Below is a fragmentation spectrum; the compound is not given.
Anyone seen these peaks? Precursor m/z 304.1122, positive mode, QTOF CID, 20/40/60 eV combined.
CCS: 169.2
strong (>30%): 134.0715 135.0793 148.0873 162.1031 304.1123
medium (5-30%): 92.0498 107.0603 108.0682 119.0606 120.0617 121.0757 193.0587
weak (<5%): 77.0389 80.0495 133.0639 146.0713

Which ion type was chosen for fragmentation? [M+H]+. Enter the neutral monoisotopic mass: 303.1041. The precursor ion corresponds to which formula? C15H18N3O2S+. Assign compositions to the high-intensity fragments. 162.1031 C9H12N3+, 148.0873 C8H10N3+, 134.0715 C7H8N3+. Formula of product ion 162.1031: C9H12N3+. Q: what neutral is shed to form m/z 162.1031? C6H6O2S. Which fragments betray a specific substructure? 77.0389 = phenyl. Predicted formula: C15H17N3O2S. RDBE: 9. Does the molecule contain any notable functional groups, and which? tertiary amine; benzene ring; pyrimidine. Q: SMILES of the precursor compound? O=S(=O)(CCN1CCc2cncnc2C1)c1ccccc1.
